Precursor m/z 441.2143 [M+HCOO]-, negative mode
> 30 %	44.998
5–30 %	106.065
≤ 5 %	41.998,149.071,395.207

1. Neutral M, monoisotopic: 396.2161
2. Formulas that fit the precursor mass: C22H28N4O3 (-0.1 ppm), C22H36O2S2 (+1.1 ppm), C15H33FN6OS2 (+5.0 ppm); 32 CHNOPSFCl formulas within 5 ppm
3. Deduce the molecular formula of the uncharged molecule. C22H28N4O3
4. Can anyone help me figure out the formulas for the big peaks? 44.998 CHO2-
5. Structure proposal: Cc1ccc(NC(=O)NCC(c2ccc3c(c2)OCO3)N2CCN(C)CC2)cc1
6. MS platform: Orbitrap ID-X
7. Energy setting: 20% (normalized)
